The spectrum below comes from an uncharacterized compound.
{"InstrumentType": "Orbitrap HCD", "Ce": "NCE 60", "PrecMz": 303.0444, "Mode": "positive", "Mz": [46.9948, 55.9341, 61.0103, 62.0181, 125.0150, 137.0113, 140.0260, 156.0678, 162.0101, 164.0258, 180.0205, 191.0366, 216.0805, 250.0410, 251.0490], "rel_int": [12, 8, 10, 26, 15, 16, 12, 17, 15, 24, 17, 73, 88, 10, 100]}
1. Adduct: [M+H]+
2. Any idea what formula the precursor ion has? C16H13Cl2N2+
3. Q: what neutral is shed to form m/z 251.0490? ClH3N
4. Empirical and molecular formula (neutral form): C16H12Cl2N2
5. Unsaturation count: 11
6. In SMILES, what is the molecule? Nc1nc2cc(Cl)ccc2cc1Cc1ccc(Cl)cc1
